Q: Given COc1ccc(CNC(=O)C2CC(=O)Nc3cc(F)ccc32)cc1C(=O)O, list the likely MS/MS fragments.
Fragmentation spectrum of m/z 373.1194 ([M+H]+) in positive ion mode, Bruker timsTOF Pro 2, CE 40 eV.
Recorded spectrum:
| m/z | rel. int. |
|---|---|
| 232.0259 | 3 |
| 241.0360 | 6 |
| 286.1064 | 100 |
| 355.1080 | 21 |
Ion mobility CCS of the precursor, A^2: 197.6
